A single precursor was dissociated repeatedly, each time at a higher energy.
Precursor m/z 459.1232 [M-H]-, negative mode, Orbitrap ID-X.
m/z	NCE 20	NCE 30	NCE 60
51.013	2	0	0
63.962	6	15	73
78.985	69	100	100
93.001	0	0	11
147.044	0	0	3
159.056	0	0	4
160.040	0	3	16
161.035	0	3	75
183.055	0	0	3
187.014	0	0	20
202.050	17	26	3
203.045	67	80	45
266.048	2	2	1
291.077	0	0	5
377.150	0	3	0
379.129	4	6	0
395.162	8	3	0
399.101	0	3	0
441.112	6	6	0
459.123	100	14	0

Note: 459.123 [C22H23N2O7S-] is the top peak at low CE, replaced by 78.985 [CH3O2S-] once the energy is high.
Fragments	203.045 C10H7N2O3-, 202.050 C11H8NO3-, 187.014 C9H3N2O3-, 161.035 C8H5N2O2-, 160.040 C9H6NO2-, 93.001 C2H5O2S-, 78.985 CH3O2S-, 63.962 O2S-
Formula	C22H24N2O7S
Class	Organoheterocyclic compounds > Isoindoles and derivatives > Isoindolines
Smiles	C(C)Oc1cc(C(CS(C)(=O)=O)N2C(=O)c3cccc(NC(C)=O)c3C2=O)ccc1OC
Name	Apremilast
